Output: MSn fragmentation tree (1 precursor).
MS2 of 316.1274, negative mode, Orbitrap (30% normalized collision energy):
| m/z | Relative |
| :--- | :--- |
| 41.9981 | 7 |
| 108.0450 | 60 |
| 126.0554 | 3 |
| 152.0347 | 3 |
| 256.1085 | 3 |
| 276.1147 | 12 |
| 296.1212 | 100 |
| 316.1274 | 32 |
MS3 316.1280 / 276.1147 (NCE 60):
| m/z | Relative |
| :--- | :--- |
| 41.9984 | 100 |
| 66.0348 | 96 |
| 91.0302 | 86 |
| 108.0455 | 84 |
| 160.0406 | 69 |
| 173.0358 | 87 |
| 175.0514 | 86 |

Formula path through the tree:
C14H17F3N3O2-, minus F2H2 gives C14H15FN3O2-
ADDUCT: [M-H]-
FORMULA: C14H18F3N3O2
SMILES: Cn1cc(C(=O)NC2CCN(CC(F)(F)F)CC2)ccc1=O
